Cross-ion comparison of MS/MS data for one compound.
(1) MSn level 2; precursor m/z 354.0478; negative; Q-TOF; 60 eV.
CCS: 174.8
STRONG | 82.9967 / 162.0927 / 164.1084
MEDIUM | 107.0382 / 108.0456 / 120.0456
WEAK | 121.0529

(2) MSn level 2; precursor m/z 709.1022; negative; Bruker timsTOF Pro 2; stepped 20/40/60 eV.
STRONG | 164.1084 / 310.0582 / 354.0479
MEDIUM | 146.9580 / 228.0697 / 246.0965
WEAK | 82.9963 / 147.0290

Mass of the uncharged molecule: 355.0551 from 354.0478 as [M-H]-; 355.0547 from 709.1022 as [2M-H]-.
Neutral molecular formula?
C15H17NO5S2
Fragmentation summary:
from the [2M-H]- precursor, 354.0479 C15H16NO5S2-, 310.0582 C14H16NO3S2-, 228.0697 C10H14NO3S-, 164.1084 C10H14NO-, 146.9580 C4H3O2S2-
Give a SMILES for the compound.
CC(C)CN(c1cccc(O)c1)S(=O)(=O)c1cc(C(=O)O)cs1
